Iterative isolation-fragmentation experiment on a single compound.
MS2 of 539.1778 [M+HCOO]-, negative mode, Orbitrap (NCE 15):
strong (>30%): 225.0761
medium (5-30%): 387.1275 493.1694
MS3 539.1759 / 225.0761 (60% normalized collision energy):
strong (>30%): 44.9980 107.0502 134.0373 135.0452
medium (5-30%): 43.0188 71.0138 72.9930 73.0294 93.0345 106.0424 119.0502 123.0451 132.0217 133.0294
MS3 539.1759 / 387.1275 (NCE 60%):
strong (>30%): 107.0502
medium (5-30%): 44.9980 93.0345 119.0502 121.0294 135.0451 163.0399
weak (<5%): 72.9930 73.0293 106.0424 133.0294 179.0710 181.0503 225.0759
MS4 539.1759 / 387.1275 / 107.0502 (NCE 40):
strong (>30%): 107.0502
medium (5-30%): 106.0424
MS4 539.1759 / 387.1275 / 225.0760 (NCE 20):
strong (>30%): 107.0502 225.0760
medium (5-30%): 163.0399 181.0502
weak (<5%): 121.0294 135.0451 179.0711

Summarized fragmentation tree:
C25H31O13-, minus C14H18O8 gives C11H13O5-
C25H31O13-, minus C8H8O3 gives C17H23O10-, minus C10H16O9 gives C7H7O-
C25H31O13-, minus C8H8O3 gives C17H23O10-, minus C6H10O5 gives C11H13O5-
1. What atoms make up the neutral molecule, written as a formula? C24H30O11
2. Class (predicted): Carbohydrates and carbohydrate conjugates
3. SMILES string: CC(O)C(O)(Cc1ccc(O)cc1)C(=O)OCc1ccc(OC2OC(CO)C(O)C(O)C2O)cc1
4. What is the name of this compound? challenge-204
